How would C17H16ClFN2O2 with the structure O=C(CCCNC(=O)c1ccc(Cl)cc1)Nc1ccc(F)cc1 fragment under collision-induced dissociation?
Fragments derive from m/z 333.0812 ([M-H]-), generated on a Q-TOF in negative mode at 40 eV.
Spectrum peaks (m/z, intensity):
m/z=110.0418 | rel=1.00 | assignment=C6H5FN-
m/z=111.0017 | rel=0.31
m/z=194.0384 | rel=0.25
m/z=154.0069 | rel=0.10 | assignment=C7H5ClNO-
m/z=222.0325 | rel=0.08 | assignment=C11H9ClNO2-
m/z=90.0347 | rel=0.05 | assignment=C6H4N-
m/z=204.0221 | rel=0.04 | assignment=C11H7ClNO-
m/z=167.0274 | rel=0.04 | assignment=C9H8ClO-
m/z=82.0306 | rel=0.03
CCS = 177.1
